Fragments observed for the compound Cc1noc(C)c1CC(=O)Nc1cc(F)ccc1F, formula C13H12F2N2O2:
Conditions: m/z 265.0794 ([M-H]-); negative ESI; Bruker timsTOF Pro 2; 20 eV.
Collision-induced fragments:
(92.0510,66) (C6H6N-) | (108.0457,34) (C6H6NO-) | (110.0617,629) (C6H8NO-) | (128.0316,159) (C6H4F2N-) | (136.0208,549) (C7H3FNO-) |
(176.0522,726) | (204.0467,311) | (230.0489,22) (C12H7FN2O2-) | (245.0731,78) (C13H10FN2O2-) | (265.0799,1000) (C13H11F2N2O2-)
